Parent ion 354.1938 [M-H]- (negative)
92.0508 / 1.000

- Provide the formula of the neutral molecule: C19H25N5O2
- Interpreted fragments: 92.0508 C6H6N-
- Suggested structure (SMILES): CN(Cc1cnn(C)c1)C(=O)C1CCCN(C(=O)Nc2ccccc2)C1
- MS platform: Bruker timsTOF Pro 2
- Collision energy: 60 eV
- Collision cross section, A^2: 183.8
